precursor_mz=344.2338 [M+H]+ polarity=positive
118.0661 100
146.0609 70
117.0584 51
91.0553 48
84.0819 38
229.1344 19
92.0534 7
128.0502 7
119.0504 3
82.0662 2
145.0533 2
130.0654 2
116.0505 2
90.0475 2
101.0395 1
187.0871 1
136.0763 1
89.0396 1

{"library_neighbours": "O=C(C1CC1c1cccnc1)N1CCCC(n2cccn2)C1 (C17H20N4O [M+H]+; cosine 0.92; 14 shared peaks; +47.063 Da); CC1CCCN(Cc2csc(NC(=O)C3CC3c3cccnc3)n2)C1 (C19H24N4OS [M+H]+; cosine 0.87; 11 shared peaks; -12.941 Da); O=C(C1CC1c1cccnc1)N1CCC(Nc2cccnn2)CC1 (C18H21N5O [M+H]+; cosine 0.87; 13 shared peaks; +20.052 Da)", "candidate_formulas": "C13H29N9S (-0.4 ppm), C15H32F3N3S (-1.1 ppm), C20H29N3O2 (+1.6 ppm), C12H30FN5O5 (+10.0 ppm); 21 CHNOPSFCl formulas within 10 ppm", "formula": "C20H29N3O2", "fragments": "146.0609 C9H8NO+; 118.0661 C8H8N+; 117.0584 C8H7N+; 91.0553 C7H7+; 84.0819 C5H10N+", "smiles": "CC1CN(CC2CCCN2C(=O)C2CC2c2cccnc2)CC(C)O1", "name": "2,6-dimethyl-4-({1-[2-(pyridin-3-yl)cyclopropanecarbonyl]pyrrolidin-2-yl}methyl)morpholine", "instrument": "Bruker timsTOF Pro 2", "collision_energy": "60 eV", "ccs": "192.0"}
